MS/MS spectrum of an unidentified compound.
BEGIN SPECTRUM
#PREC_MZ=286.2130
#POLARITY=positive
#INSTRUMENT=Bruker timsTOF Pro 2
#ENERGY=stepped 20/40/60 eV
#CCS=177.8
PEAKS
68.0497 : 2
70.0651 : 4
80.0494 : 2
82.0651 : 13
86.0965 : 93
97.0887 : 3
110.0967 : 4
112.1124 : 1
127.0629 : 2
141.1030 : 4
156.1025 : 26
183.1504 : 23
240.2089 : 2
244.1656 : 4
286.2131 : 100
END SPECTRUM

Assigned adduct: [M+H]+. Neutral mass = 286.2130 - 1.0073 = 285.2057 Da.
Got 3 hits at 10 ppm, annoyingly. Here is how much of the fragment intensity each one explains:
C14H27N3O3 +1.7 ppm, 100%
C12H24FN7 -7.0 ppm, 67%
C14H27F4N -7.9 ppm, 51%
m/z 156.1025 fits C8H14NO2+ from C14H27N3O3 but has no sub-formula in C12H24FN7.
Formula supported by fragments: C14H27N3O3, +1.7 ppm, RDBE 3.
Key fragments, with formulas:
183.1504 C10H19N2O+, loss of C4H9NO2
156.1025 C8H14NO2+, loss of C6H14N2O
110.0967 C7H12N+, loss of C7H16N2O3
86.0965 C5H12N+, loss of C9H16N2O3
82.0651 C5H8N+, loss of C9H20N2O3
Candidate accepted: CCN(CC(=O)O)C1CC(NC(=O)CN(C)C(C)C)C1, C14H27N3O3.
Stereo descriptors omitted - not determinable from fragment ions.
